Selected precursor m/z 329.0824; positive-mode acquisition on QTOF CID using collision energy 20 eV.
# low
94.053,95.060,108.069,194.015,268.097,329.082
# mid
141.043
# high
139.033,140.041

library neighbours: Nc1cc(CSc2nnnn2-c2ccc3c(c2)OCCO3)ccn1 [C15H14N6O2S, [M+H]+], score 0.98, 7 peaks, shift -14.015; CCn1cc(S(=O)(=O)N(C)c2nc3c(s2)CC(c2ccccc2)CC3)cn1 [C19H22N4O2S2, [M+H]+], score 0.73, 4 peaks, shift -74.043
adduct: [M+H]+
formula: C14H12N6O2S
rdbe: 12
smiles: Nc1cc(CSc2nnnn2-c2ccc3c(c2)OCO3)ccn1
name: 4-({[1-(1,3-dioxaindan-5-yl)-1H-1,2,3,4-tetrazol-5-yl]sulfanyl}methyl)pyridin-2-amine
